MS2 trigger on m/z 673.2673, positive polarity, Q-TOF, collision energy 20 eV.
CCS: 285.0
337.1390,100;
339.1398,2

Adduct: [2M+H]+
Neutral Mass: 336.1310
Formula: C15H15F3N6
Rdbe: 10
